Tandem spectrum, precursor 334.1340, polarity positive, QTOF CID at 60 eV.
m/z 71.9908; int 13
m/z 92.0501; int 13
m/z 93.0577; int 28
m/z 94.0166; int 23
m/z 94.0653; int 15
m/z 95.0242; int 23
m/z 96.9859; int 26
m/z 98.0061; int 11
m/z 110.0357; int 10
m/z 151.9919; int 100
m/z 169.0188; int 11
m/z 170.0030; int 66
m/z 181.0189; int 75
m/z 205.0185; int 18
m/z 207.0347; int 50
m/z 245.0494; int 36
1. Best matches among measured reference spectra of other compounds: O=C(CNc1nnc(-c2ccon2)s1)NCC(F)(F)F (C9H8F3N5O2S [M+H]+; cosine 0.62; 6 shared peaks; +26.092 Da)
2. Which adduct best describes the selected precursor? [M+H]+
3. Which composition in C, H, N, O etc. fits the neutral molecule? C15H19N5O2S
4. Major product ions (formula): 207.0347 C8H7N4OS+, 181.0189 C6H5N4OS+, 151.9919 C5H2N3OS+
5. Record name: N-(cyclopropylmethyl)-1-[5-(1,2-oxazol-3-yl)-1,3,4-thiadiazol-2-yl]piperidine-3-carboxamide
6. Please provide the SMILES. O=C(NCC1CC1)C1CCCN(c2nnc(-c3ccon3)s2)C1
